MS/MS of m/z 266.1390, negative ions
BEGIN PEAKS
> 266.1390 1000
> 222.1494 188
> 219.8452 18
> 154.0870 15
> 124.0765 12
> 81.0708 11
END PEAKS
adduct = [M-H]-
formula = C14H21NO4
smiles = O=C(O)C1CCCN(C(=O)C2CC23CCOCC3)C1
instrument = Orbitrap ID-X
collision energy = 20% (normalized)
